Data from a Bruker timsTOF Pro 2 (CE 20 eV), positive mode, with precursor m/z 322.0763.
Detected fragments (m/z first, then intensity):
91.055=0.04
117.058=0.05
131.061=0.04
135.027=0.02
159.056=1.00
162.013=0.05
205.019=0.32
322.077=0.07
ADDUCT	[M+H]+
FORMULA	C16H11N5OS
SMILES	Cc1ccc(-c2nnc(Sc3ccc4nccnc4n3)o2)cc1
